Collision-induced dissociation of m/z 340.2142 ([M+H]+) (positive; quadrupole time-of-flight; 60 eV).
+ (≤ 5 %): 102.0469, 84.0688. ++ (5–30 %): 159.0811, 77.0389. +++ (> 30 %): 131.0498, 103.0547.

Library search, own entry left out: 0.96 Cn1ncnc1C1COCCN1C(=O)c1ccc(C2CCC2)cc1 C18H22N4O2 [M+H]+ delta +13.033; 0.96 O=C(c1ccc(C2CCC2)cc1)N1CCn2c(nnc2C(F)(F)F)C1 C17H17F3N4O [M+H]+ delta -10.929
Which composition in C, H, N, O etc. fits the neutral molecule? C19H25N5O
What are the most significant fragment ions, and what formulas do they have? 131.0498 C9H7O+, 103.0547 C8H7+, 77.0389 C6H5+
Connectivity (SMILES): Cc1nc(CN2CCN(C(=O)c3ccc(C4CCC4)cc3)CC2)n[nH]1
